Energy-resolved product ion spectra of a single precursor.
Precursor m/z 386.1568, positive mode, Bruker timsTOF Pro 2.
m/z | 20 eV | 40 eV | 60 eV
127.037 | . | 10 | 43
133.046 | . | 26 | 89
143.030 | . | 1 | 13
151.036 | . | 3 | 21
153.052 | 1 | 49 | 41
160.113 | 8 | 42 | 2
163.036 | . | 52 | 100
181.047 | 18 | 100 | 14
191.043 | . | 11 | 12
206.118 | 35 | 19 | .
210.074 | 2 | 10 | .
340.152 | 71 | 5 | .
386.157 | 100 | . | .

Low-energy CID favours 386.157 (C22H22F2NO3+), whereas high-energy CID favours 163.036 (C10H5F2+).
Adduct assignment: [M+H]+. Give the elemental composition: C22H21F2NO3. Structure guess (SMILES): c1ccccc1C1(C(=O)O)CCN(C(=O)C2CC2c2cccc(F)c2F)CC1.
